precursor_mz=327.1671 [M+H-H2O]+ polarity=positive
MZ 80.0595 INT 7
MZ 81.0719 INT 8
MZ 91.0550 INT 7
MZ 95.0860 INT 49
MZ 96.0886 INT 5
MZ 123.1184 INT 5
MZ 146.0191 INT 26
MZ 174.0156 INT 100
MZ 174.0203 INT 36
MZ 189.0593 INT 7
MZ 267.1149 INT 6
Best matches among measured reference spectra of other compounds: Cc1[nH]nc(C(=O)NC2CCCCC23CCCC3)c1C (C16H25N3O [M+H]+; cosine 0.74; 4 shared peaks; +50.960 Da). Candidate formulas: C13H30FN2O3PS (+1.5 ppm), C15H20N8O2 (-1.6 ppm), C17H23F3N2O2 (-2.3 ppm), C15H22F6N2 (+4.9 ppm), C13H27F2N2O4P (+8.0 ppm); 48 CHNOPSFCl formulas within 10 ppm. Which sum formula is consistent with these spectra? C17H23F3N2O2. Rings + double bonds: 6. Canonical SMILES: OCC(CNC(=O)c1ccc(C(F)(F)F)nc1)CC1CCCCC1. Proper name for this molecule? N-[2-(cyclohexylmethyl)-3-hydroxypropyl]-6-(trifluoromethyl)pyridine-3-carboxamide. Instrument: Bruker timsTOF Pro 2. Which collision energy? 40 eV. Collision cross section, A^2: 183.0.
